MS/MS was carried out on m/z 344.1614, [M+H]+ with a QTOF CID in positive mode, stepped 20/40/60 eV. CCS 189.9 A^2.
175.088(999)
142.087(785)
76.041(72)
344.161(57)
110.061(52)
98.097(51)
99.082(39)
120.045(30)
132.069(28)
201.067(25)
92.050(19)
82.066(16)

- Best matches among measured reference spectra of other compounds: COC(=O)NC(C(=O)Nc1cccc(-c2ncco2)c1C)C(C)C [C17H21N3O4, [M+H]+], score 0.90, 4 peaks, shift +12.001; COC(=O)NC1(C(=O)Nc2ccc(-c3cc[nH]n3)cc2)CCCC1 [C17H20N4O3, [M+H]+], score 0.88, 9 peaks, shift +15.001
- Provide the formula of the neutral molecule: C18H21N3O4
- Best-matching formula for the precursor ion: C18H22N3O4+
- Identify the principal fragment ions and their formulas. 175.088 C10H11N2O+; 142.087 C7H12NO2+; 110.061 C6H8NO+; 98.097 C6H12N+; 76.041 C2H6NO2+
- Annotated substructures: amide; methoxy; carbamate; benzene ring
- Elucidated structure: COC(=O)NC1(C(=O)Nc2cccc(-c3ncc(C)o3)c2)CCCC1
